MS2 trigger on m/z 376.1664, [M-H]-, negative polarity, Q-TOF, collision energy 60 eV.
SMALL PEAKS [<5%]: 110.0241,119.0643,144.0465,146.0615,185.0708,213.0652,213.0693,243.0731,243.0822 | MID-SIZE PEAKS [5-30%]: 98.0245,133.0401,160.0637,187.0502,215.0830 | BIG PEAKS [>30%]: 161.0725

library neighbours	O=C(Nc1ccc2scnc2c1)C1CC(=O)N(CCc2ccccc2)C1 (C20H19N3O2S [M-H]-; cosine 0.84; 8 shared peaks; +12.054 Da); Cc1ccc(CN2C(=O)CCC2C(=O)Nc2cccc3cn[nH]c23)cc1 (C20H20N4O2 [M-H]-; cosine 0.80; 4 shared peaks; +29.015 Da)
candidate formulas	C12H21F2N9O3 (+0.4 ppm), C22H23N3O3 (-0.7 ppm), C17H32ClN3S2 (+2.8 ppm); 73 CHNOPSFCl formulas within 10 ppm
formula	C22H23N3O3
precursor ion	C22H22N3O3-
smiles	O=C(Nc1ccc2c(c1)CCC(=O)N2)C1CC(=O)N(CCc2ccccc2)C1
